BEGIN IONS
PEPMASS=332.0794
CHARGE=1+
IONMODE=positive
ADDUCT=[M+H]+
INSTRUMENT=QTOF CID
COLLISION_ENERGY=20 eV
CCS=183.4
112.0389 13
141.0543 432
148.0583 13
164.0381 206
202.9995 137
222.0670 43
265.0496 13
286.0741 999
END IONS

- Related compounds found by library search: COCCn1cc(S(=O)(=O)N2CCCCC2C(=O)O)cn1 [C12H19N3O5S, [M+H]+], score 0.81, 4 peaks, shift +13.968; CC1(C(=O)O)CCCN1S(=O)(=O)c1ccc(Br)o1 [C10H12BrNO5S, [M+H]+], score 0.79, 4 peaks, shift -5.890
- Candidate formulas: C15H14N3O4P (-0.2 ppm), C13H17NO7S (-1.4 ppm), C11H23Cl2N3S2 (+3.3 ppm); 72 CHNOPSFCl formulas within 10 ppm
- Empirical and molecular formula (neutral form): C13H17NO7S
- Formula, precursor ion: C13H18NO7S+
- Label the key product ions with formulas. 286.0741 C12H16NO5S+; 164.0381 C5H10NO3S+; 141.0543 C7H9O3+
- Substructures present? carboxylic acid, ester, methoxy, sulfonamide, piperidine, furan
- Inferred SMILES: COC(=O)c1cc(S(=O)(=O)N2CCCCC2C(=O)O)oc1C
